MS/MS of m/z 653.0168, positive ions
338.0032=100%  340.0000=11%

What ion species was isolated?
[2M+Na]+
Suggest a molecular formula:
C14H9N3O2S2
Instrument:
Bruker timsTOF Pro 2
Energy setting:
stepped 20/40/60 eV
CCS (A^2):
240.0
